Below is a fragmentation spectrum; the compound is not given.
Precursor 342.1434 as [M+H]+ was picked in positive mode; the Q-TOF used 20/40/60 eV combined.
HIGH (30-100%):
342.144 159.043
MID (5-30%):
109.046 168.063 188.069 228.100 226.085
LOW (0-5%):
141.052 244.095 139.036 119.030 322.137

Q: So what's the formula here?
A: C16H18F3N3O2
Q: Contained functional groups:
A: alcohol, tertiary amine, benzene ring, pyrrolidine, pyrazole, trifluoromethyl
Q: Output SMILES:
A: Cn1cc(OC2CN(Cc3ccccc3C(F)(F)F)CC2O)cn1
Q: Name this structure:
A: (3R,4R)-4-[(1-methyl-1H-pyrazol-4-yl)oxy]-1-{[2-(trifluoromethyl)phenyl]methyl}pyrrolidin-3-ol
